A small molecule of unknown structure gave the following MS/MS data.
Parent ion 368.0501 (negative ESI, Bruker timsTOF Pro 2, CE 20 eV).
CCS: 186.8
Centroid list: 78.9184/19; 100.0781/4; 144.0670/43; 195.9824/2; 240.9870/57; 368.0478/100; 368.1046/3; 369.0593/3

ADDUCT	[M-H]-
FORMULA	C16H20BrNO4
SMILES	CC(CC(=O)N1CCOC(CC(=O)O)C1)c1ccccc1Br
